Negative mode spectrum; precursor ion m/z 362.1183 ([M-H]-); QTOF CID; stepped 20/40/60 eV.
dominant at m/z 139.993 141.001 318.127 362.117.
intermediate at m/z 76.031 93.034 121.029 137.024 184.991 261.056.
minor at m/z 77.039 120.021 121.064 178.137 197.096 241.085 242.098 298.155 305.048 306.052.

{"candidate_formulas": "C17H21N3O4S (+0.8 ppm), C14H19F6NO3 (-3.7 ppm), C18H22FN3S2 (+4.6 ppm), C13H14F5N7 (+6.9 ppm); 92 CHNOPSFCl formulas within 10 ppm", "formula": "C17H21N3O4S", "neutral_losses": "CO2 (carbon dioxide) to 318.127", "smiles": "CCC(C)n1ncc(NS(=O)(=O)c2ccc(C(=O)O)cc2)c1C1CC1"}
